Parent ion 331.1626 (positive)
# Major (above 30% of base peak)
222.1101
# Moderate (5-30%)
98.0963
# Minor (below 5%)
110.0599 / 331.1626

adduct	[M+H]+
candidate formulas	C16H21F3N2O2 (-0.6 ppm), C17H25F2O2P (-2.1 ppm), C18H25ClF2O (-2.7 ppm); 23 CHNOPSFCl formulas within 5 ppm
formula	C16H21F3N2O2
precursor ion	C16H22F3N2O2+
smiles	Cc1cccnc1OCC1CCN(C(=O)CCC(F)(F)F)CC1
instrument	Orbitrap ID-X
collision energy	20% (normalized)
